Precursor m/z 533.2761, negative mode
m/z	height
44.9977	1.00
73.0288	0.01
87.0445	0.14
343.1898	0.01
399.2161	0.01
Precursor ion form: [M+HCOO]-
Molecular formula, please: C28H40O7
What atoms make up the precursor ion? C29H41O9-
What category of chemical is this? Steroids and steroid derivatives / Pregnane steroids
Structure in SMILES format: CCCC(=O)OC1(C(=O)COC(=O)CC)CCC2C3CCC4=CC(=O)CCC4(C)C3C(O)CC21C
What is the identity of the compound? Hydrocortisone buteprate
Instrument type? Orbitrap ID-X
Collision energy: 20% (normalized)
